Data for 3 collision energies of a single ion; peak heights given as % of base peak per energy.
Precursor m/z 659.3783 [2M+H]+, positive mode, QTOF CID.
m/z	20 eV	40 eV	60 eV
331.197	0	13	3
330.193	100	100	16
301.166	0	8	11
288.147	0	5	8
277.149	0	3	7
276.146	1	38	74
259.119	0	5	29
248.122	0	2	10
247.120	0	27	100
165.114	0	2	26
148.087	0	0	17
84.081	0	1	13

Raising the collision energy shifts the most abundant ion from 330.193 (C17H24N5O2+) to 247.120 (C12H15N4O2+).
Q: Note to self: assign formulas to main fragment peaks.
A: 330.193 C17H24N5O2+; 301.166 C16H21N4O2+; 276.146 C13H18N5O2+; 259.119 C13H15N4O2+; 247.120 C12H15N4O2+; 165.114 C8H13N4+; 148.087 C8H10N3+; 84.081 C5H10N+
Q: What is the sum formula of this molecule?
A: C17H23N5O2
Q: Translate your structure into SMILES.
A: O=C1CC(C(=O)N2CCN(c3ncccn3)CC2)CN1CC1CC1
